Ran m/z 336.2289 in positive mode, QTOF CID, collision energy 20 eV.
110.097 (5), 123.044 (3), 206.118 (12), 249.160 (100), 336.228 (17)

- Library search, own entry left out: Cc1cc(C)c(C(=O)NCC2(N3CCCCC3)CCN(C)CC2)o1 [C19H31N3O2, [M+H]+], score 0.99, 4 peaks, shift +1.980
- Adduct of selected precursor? [M+H]+
- Molecular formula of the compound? C18H29N3O3
- SMILES: C1COCCN1C1(CNC(=O)c2oc(C)cc2C)CCN(C)CC1
